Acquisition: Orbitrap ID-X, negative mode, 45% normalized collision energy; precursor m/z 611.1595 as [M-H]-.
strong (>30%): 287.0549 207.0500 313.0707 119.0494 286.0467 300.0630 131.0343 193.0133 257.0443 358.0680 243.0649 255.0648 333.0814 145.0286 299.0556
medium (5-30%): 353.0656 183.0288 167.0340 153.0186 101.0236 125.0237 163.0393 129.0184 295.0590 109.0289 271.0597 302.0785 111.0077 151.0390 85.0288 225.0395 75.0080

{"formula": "C27H32O16", "smiles": "c1cc(O)ccc1C=CC(O)=C1C(=O)C(O)(C2OC(CO)C(O)C(O)C2O)C(=O)C(C2OC(CO)C(O)C(O)C2O)=C1O", "name": "Hydroxysafflor Yellow A"}
